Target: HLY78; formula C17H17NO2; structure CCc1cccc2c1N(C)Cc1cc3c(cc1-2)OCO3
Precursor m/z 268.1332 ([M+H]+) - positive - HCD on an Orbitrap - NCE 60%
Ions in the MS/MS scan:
strong (>30%): 181.089 [C13H11N+] 209.084 [C14H11NO+] 224.071 [C14H10NO2+] 239.094 [C15H13NO2+] 252.102 [C16H14NO2+]
medium (5-30%): 180.081 [C13H10N+] 182.097 [C13H12N+] 195.104 [C14H13N+] 210.092 [C14H12NO+] 210.128 [C15H16N+] 223.099 [C15H13NO+] 238.087 [C15H12NO2+]
